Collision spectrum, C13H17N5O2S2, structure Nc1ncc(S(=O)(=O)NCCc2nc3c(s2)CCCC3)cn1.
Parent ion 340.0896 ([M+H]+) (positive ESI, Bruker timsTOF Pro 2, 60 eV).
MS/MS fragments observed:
67.0302  49%
94.0404  100% = C4H4N3+
125.0298  58% = C6H7NS+
138.0380  67% = C7H8NS+
152.0533  52% = C8H10NS+
153.0609  84% = C8H11NS+
154.0688  67% = C8H12NS+
166.0695  88% = C9H12NS+
